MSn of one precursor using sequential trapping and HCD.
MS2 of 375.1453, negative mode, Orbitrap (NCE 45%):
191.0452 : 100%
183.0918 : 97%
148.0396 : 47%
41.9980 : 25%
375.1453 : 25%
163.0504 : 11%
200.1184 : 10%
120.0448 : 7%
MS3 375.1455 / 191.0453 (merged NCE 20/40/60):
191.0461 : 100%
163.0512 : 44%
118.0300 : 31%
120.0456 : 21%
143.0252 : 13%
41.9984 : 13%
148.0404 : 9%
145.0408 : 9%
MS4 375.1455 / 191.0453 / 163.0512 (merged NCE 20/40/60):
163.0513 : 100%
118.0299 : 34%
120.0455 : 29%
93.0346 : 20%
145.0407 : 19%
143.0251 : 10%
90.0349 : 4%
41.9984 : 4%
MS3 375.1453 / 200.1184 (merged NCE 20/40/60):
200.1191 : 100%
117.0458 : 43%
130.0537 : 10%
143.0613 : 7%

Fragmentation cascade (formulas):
C21H19N4O3-, minus C12H12N2 gives C9H7N2O3-, minus CO gives C8H7N2O2-
C21H19N4O3-, minus C9H5NO3 gives C12H14N3-
adduct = [M-H]-
formula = C21H20N4O3
smiles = O=C1COc2ccc(C(=O)N3CCCCC3c3nc4ccccc4[nH]3)cc2N1
